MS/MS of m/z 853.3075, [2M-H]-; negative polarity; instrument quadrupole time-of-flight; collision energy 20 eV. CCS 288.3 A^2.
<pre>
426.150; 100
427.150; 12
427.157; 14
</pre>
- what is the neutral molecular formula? C22H25N3O4S
- Unsaturation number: 12
